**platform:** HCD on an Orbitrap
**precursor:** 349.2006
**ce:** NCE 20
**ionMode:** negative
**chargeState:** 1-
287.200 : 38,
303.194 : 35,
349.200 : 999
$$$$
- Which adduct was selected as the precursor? [M-H]-
- Exact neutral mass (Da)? 350.2093
- Proposed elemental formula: C20H30O5
- Chemical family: Diterpenoids
- Molecular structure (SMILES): C=C1CCC2C(C)(C(=O)O)CC(O)CC2(C)C1CCC(C)=CC(=O)O
- Compound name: Hypoxyterpoid A
